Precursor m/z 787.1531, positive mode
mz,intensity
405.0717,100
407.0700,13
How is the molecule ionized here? [2M+Na]+. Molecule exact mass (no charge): 382.0821. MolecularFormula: C17H19FN2O3S2. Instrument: Bruker timsTOF Pro 2. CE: 20 eV. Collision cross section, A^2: 261.9.
